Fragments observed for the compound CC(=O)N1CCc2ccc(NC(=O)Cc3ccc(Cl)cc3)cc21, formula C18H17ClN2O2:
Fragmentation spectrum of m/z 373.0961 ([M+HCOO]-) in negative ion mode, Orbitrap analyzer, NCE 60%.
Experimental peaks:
41.9980, 3 [CNO-] | 44.9977, 18 | 125.0156, 100 [C7H6Cl-] | 133.0763, 2 [C8H9N2-] | 150.9947, 6 [C8H4ClO-] | 175.0869, 2 [C10H11N2O-]
